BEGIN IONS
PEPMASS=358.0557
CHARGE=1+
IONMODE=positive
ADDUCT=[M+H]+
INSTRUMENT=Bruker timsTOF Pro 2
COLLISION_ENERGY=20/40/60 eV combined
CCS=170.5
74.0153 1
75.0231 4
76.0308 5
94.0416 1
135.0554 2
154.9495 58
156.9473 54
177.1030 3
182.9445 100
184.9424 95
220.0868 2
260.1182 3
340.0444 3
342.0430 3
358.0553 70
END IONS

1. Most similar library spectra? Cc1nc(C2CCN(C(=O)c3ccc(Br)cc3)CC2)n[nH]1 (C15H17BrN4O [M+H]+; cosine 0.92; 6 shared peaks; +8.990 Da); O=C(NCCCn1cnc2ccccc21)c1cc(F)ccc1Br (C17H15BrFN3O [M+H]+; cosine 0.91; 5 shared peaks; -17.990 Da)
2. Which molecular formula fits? C17H16BrN3O
3. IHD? 11
4. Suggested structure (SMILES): CCCn1c(NC(=O)c2ccccc2Br)nc2ccccc21
